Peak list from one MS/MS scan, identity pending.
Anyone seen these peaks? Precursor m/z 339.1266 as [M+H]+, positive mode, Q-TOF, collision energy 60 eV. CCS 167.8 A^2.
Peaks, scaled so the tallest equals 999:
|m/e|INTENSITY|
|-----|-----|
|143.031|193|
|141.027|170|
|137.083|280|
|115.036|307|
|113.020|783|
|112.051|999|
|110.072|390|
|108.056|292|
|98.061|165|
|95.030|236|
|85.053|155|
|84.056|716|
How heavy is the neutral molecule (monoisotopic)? 338.1190
Exercise: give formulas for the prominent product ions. 113.020 C6H3F2+, 110.072 C5H8N3+, 84.056 C3H6N3+
What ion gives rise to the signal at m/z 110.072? C5H8N3+
What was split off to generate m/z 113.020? C9H14N4O3
Based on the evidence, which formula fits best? C15H16F2N4O3
Can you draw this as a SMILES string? Cn1cnnc1C1CN(C(=O)COc2ccc(F)c(F)c2)CCO1
